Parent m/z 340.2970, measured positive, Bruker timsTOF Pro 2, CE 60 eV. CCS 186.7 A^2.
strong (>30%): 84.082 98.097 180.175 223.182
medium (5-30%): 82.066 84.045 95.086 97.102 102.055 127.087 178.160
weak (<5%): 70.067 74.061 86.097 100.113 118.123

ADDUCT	[M+H]+
NEUTRAL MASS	339.2886
CANDIDATE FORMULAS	C19H37N3O2 (+3.4 ppm), C14H35F2N7 (-7.3 ppm), C12H34FN9O (+7.9 ppm); 4 CHNOPSFCl formulas within 10 ppm
FORMULA	C19H37N3O2
PRECURSOR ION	C19H38N3O2+
FRAGMENTS	223.182 C13H23N2O+; 98.097 C6H12N+; 84.082 C5H10N+
DIAGNOSTIC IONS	84.082 = tetrahydropyridinium (piperidine type)
SMILES	CC(O)CN(C(=O)NC1CCN(CC2CCCCC2)CC1)C(C)C
